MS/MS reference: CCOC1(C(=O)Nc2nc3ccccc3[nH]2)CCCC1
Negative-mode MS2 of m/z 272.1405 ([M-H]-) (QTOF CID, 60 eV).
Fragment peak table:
strong (>30%): 158.0356 132.0567
medium (5-30%): 142.0396 131.0485
